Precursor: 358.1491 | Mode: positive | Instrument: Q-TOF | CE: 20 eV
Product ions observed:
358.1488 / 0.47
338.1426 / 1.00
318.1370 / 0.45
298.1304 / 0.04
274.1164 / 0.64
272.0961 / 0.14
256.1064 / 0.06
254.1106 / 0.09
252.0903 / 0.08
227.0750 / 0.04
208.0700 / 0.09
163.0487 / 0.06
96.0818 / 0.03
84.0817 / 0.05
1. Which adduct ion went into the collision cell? [M+H]+
2. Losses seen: FH (hydrogen fluoride) to 338.1426
3. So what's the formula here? C15H18F3N5O2
4. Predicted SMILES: Cc1cn(CC(=O)NC2CCCC2Oc2cn[nH]c2)nc1C(F)(F)F
